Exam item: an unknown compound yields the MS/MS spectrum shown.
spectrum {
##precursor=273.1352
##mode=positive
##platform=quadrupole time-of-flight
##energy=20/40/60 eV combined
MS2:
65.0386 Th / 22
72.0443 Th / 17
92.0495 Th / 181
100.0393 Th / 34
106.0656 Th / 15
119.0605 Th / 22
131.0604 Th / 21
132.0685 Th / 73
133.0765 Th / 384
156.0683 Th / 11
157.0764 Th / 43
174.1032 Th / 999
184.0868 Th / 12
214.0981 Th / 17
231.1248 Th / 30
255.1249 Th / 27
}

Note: [M+H]+ assumed; M = 273.1352 - 1.0073 = 272.1279 Da.
Tolerance 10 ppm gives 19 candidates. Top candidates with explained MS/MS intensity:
C11H17FN4O3 -2.0 ppm, 43%
C14H16N4O2 +2.2 ppm, 100%
C12H21N2O3P -3.9 ppm, 41%
C9H17ClN8 +5.3 ppm, 39%
C9H16F4N4O +7.0 ppm, 56%
best_formula=C14H16N4O2 ppm_error=+2.2 rdbe=9
Diagnostic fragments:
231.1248 C12H15N4O+, loss of ketene (C2H2O)
174.1032 C10H12N3+, loss of C4H5NO2
157.0764 C10H9N2+, loss of C4H8N2O2
133.0765 C8H9N2+, loss of C6H8N2O2
132.0685 C8H8N2+, loss of C6H9N2O2
100.0393 C4H6NO2+, loss of C10H11N3
92.0495 C6H6N+, loss of C8H11N3O2
Fragment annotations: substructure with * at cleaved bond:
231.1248 *NCC(=O)Nc1ccccc1-n1nccc1C
174.1032 *Nc1ccccc1-n1nccc1C
157.0764 *c1ccccc1-n1nccc1C
100.0393 *C(=O)CNC(C)=O
Record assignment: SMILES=CC(=O)NCC(=O)Nc1ccccc1-n1nccc1C; formula=C14H16N4O2
